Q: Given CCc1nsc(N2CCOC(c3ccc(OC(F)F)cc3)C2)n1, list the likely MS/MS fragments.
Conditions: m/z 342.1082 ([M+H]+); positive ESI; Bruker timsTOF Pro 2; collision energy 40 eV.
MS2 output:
   Product m/z         height
       88.0224           0.45
      101.0175           1.00
      116.0500           0.17
      133.0115           0.12
      142.0661           0.23
      143.0726           0.15
      156.0599           0.84
      157.0466           0.12
      160.0759           0.46
      183.0531           0.15
      184.0582           0.19
      198.0729           0.18
      210.0705           0.78
      242.0330           0.33
      297.0750           0.16
      342.1084           0.20
Collision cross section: 179.5
